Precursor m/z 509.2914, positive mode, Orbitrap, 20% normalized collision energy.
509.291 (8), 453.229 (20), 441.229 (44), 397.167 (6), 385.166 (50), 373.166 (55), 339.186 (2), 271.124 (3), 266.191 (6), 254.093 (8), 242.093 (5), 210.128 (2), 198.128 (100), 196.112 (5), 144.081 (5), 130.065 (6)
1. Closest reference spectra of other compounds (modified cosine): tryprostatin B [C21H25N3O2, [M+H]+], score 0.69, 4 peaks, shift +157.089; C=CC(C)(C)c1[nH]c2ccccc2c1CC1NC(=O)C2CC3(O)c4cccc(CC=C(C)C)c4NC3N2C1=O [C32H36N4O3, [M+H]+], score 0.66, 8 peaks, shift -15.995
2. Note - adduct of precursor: [M+H]+
3. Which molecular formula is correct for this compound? C32H36N4O2
4. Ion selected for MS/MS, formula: C32H37N4O2+
5. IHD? 17
6. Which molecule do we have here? Amauromine
7. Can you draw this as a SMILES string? C=CC(C)(C)C12CC3C(=O)N4C(CC5(C(C)(C)C=C)c6ccccc6NC45)C(=O)N3C1Nc1ccccc12
